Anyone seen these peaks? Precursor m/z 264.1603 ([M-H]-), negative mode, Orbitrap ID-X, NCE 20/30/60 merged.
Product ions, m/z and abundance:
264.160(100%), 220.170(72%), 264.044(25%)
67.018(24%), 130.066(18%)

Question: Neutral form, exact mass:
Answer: 265.1678
Question: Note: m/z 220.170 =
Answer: C14H22NO-
Question: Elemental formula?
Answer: C15H23NO3
Question: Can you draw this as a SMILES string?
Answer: CC(C)(C)CC1CCCN1Cc1ccoc1C(=O)O
